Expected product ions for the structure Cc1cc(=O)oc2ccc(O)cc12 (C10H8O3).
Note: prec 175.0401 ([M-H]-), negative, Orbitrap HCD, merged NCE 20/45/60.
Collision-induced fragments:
44.998 3
65.039 4
91.055 2
119.050 9 C8H7O-
131.050 13 C9H7O-
132.021 4 C8H4O2-
146.037 2 C9H6O2-
147.045 14 C9H7O2-
160.016 9 C9H4O3-
174.032 3
175.039 100 C10H7O3-
